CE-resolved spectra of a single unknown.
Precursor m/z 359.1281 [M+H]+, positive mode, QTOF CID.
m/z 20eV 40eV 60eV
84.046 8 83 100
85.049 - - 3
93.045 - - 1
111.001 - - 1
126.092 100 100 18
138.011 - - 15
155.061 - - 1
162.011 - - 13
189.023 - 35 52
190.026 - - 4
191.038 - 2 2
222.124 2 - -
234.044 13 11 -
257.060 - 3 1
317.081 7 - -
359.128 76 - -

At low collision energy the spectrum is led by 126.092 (C7H12NO+); at high energy, 84.046 (C4H6NO+) takes over.
1. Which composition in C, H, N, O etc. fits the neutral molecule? C18H19ClN4O2
2. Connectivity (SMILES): CC(C)N1CC(NC(=O)c2ccnc(-c3ccc(Cl)cc3)n2)CC1=O
3. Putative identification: 2-(4-chlorophenyl)-N-[5-oxo-1-(propan-2-yl)pyrrolidin-3-yl]pyrimidine-4-carboxamide
